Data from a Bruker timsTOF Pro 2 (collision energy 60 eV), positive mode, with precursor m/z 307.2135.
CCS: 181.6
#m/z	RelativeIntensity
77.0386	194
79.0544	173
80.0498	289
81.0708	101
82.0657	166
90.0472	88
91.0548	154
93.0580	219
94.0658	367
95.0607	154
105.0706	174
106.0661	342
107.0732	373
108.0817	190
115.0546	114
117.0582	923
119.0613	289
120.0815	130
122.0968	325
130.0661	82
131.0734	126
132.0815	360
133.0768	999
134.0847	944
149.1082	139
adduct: [M+H]+
neutral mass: 306.2056
precursor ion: C16H27N4O2+
fragments: 134.0847 C8H10N2+, 133.0768 C8H9N2+, 132.0815 C9H10N+, 122.0968 C8H12N+, 117.0582 C8H7N+, 107.0732 C7H9N+, 106.0661 C7H8N+, 94.0658 C6H8N+
formula: C16H26N4O2
groups: amide, methoxy, tertiary amine, pyrrolidine, pyrimidine
smiles: COCC1(C(N)=O)CCCN1Cc1cnc(C(C)(C)C)nc1
